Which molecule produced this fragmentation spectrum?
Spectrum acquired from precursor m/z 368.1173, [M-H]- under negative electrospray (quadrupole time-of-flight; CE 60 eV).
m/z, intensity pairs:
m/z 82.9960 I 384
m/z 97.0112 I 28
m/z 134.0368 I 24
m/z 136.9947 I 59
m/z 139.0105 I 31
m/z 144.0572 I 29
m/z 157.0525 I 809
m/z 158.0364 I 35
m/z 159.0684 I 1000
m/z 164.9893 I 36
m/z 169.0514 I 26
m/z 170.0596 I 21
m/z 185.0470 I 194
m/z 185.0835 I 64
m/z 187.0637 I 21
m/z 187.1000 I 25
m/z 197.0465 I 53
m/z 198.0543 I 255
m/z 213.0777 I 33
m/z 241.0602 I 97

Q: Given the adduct [M-H]-, what is the neutral mass? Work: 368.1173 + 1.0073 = 369.1246 Da.
Accurate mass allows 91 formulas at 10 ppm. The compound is C18H19N5O2S (-3.7 ppm, 12 rings plus double bonds).
Assign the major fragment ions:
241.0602 C11H7N5O2-, loss of C7H11S
197.0465 C10H5N4O-, loss of C8H13NOS
185.0835 C10H9N4-, loss of C8H9NO2S
185.0470 C9H5N4O-, loss of C9H13NOS
159.0684 C8H7N4-, loss of C10H11NO2S
157.0525 C8H5N4-, loss of C10H13NO2S
82.9960 C4H3S-, loss of C14H15N5O2
Substructures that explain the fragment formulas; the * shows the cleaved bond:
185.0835 *Nc1ccc2nnc(C3CCC3)n2c1
82.9960 *c1cccs1
Verdict: s1cccc1C(=O)N(C)CC(=O)Nc1ccc2nnc(C3CCC3)n2c1 (formula C18H19N5O2S).
